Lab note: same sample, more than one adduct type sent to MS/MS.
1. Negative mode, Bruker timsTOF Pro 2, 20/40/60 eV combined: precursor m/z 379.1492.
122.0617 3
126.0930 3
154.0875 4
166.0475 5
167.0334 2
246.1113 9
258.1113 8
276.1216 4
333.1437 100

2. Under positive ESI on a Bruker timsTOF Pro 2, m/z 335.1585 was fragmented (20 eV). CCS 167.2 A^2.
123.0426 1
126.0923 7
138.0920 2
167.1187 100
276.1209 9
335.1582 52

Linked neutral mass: 334.1510 from 379.1492 as [M+HCOO]-; 334.1512 from 335.1585 as [M+H]+
Give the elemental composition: C15H21F3N2O3. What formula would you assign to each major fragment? from the [M+H]+ precursor, 276.1209 C13H17F3NO2+; 126.0923 C7H12NO+. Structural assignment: CNC(=O)C12CCOCC1CN(C(=O)C1(C(F)(F)F)CCC1)C2.
